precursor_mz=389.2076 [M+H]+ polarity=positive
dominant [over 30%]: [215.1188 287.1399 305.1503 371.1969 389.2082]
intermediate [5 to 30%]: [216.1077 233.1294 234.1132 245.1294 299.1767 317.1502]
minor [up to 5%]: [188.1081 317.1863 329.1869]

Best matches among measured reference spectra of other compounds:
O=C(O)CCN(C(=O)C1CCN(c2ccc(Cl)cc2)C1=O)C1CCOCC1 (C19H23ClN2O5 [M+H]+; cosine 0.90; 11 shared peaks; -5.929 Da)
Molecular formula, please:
C21H28N2O5
Which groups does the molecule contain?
carboxylic acid, amide, lactam, benzene ring
Suggested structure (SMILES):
Cc1ccc(N2CCC(C(=O)N(CCC(=O)O)C3CCOCC3)C2=O)cc1C
MS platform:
Bruker timsTOF Pro 2
Which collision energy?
20 eV
Collision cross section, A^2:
199.1
